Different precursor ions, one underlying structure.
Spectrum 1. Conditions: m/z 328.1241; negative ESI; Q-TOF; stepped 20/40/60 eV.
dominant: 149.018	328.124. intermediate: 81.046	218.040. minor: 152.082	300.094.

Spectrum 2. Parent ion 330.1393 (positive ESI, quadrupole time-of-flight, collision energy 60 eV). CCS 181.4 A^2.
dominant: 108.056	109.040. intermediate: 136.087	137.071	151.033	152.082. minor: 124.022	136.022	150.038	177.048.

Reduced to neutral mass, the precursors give 329.1314 from 328.1241 as [M-H]-; 329.1320 from 330.1393 as [M+H]+.
Question: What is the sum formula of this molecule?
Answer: C16H19N5OS
Question: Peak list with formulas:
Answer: from the [M-H]- precursor, 218.040 C10H8N3OS-, 149.018 C7H5N2S-, 81.046 C4H5N2-
Question: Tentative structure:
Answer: O=C(NCCNc1nc2ccccc2s1)c1cc(C)nn1CC
